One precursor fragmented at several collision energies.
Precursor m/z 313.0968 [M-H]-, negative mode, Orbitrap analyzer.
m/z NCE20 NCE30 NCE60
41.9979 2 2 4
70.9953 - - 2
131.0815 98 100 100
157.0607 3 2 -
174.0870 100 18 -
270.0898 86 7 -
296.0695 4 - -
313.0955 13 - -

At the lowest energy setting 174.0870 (C6H12N3O3-) is the base peak; at the highest, 131.0815 (C5H11N2O2-) is.
{"fragments": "270.0898 C11H16N3O3S-; 174.0870 C6H12N3O3-; 131.0815 C5H11N2O2-", "formula": "C12H18N4O4S", "smiles": "Cc1nc(CC(=O)NC(CCCNC(N)=O)C(=O)O)cs1"}
